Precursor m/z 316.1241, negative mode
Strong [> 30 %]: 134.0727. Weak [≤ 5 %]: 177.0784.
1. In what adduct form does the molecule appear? [M-H]-
2. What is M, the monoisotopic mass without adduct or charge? 317.1310
3. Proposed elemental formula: C15H19N5OS
4. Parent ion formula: C15H18N5OS-
5. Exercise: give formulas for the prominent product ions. 134.0727 C7H8N3-
6. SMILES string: Cc1cnc(C(C)CNC(=O)Nc2cnc(C3CC3)nc2)s1
7. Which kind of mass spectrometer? Bruker timsTOF Pro 2
8. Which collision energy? 20 eV
9. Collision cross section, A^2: 185.6
